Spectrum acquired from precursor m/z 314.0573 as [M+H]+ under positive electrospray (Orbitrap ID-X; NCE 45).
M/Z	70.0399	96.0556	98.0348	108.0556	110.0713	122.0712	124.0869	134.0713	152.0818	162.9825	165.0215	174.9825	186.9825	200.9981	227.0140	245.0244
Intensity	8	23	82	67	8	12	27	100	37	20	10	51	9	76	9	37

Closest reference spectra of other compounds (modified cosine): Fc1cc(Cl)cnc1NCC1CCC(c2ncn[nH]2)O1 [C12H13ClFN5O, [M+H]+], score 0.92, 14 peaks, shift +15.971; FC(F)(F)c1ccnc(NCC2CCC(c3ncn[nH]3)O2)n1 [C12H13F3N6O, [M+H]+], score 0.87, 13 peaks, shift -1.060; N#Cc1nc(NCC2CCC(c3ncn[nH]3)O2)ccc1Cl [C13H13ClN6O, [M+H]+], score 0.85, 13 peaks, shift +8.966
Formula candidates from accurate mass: C15H8FN3O4 (+0.4 ppm), C7H10ClF2N7O3 (-0.5 ppm), C12H13Cl2N5O (+1.0 ppm), C12H9F2N3O5 (-3.2 ppm); 34 CHNOPSFCl formulas within 5 ppm
Predicted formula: C12H13Cl2N5O
Detected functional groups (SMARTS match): pyridine; aryl chloride
Proposed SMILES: Clc1cnc(NCC2CCC(c3ncn[nH]3)O2)c(Cl)c1
Compound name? 3,5-dichloro-N-{[(2R,5S)-5-(1H-1,2,4-triazol-5-yl)oxolan-2-yl]methyl}pyridin-2-amine
